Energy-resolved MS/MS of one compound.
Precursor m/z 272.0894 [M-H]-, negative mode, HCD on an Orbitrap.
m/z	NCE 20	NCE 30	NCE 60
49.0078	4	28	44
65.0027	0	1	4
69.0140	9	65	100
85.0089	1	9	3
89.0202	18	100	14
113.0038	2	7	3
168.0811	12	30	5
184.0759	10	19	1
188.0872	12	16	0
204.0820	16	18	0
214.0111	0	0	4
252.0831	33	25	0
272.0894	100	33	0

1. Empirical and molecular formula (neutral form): C13H14F3NO2
2. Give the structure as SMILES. O=C(O)C1CN(Cc2ccccc2)CC1C(F)(F)F
